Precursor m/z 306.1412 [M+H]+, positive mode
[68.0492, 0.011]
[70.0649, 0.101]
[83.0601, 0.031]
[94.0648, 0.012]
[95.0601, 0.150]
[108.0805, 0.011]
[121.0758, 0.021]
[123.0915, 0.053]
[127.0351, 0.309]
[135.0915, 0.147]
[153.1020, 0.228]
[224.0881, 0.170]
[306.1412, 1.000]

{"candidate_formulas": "C16H17F2N3O (-0.1 ppm), C8H19ClF3N7 (-1.1 ppm), C10H19N5O6 (+1.3 ppm), C8H21F2N5O3S (+2.0 ppm), C18H21ClFN (-2.4 ppm); 13 CHNOPSFCl formulas within 5 ppm", "formula": "C16H17F2N3O", "fragments": "224.0881 C12H12F2NO+, 135.0915 C8H11N2+, 127.0351 C7H5F2+, 95.0601 C5H7N2+, 70.0649 C4H8N+", "smiles": "Cc1cnn(CC2CN(C(=O)Cc3ccc(F)cc3F)C2)c1", "instrument": "Orbitrap ID-X", "collision_energy": "NCE 20/45/60 merged"}
